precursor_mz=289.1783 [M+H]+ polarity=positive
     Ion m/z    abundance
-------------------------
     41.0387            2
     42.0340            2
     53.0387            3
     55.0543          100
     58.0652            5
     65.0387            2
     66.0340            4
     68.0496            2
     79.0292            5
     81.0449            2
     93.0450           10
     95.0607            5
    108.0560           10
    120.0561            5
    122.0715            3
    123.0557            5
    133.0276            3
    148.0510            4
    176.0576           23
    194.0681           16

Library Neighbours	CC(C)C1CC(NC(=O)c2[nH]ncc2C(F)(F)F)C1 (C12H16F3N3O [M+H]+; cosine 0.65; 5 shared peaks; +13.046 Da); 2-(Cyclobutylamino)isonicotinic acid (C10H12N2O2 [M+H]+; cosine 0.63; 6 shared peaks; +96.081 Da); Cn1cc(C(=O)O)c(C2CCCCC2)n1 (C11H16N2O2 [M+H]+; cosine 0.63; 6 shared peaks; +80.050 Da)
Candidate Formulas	C11H21FN6O2 (+0.1 ppm), C13H25ClN4O (-2.3 ppm), C16H23F3O (+3.2 ppm), C8H22F2N6O3 (-3.9 ppm), C14H20N6O (+4.0 ppm); 8 CHNOPSFCl formulas within 5 ppm
Formula	C14H20N6O
Rdbe	8
Smiles	CN(C(=O)c1n[nH]nc1-c1ccnn1C)C1CC(C)(C)C1
Instrument	Orbitrap ID-X
Collision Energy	60% (normalized)
